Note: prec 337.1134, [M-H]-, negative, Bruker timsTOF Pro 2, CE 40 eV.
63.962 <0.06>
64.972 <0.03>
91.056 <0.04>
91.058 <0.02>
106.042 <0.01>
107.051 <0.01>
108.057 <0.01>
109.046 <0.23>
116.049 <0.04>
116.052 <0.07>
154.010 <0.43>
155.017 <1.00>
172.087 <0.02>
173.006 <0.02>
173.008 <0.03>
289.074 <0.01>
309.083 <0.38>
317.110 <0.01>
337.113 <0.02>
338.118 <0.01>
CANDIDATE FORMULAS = C15H19FN4O2S (-1.8 ppm), C9H22Cl2F2N6O (+1.9 ppm), C9H21F3N4O4S (-8.5 ppm), C14H21ClF6 (-8.6 ppm); 70 CHNOPSFCl formulas within 10 ppm
FORMULA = C15H19FN4O2S
NEUTRAL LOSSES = C2H4 (ethylene) to 309.083
SMILES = Cc1cccc(F)c1S(=O)(=O)NCc1nnc(C2CCC2)n1C
NAME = N-[(5-cyclobutyl-4-methyl-4H-1,2,4-triazol-3-yl)methyl]-2-fluoro-6-methylbenzene-1-sulfonamide
